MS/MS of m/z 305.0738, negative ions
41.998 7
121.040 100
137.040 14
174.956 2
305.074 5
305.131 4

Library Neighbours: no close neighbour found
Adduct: [M-H]-
Neutral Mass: 306.0816
Candidate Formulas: C15H12F2N2O3 (-1.7 ppm), C8H18ClF2N4O2P (-4.3 ppm), C10H10N8O4 (-4.7 ppm); 36 CHNOPSFCl formulas within 5 ppm
Formula: C15H12F2N2O3
Fragments: 121.040 C6H5N2O-; 41.998 CNO-
Rdbe: 10
Smiles: O=C(O)CC(NC(=O)c1ccncc1)c1ccc(F)cc1F
Instrument: Orbitrap ID-X
Collision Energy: 20% (normalized)
